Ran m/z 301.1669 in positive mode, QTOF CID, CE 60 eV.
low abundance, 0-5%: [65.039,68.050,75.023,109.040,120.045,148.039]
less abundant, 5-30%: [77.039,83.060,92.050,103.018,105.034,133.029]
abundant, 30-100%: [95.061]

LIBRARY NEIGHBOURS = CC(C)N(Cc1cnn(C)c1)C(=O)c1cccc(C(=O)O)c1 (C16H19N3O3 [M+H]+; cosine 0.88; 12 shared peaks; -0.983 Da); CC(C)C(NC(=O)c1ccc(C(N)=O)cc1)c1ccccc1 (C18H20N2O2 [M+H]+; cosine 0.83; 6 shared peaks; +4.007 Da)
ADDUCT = [M+H]+
FORMULA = C16H20N4O2
SMILES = CCCNC(=O)c1cccc(C(=O)NCc2cnn(C)c2)c1
NAME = N1-[(1-methyl-1H-pyrazol-4-yl)methyl]-N3-propylbenzene-1,3-dicarboxamide
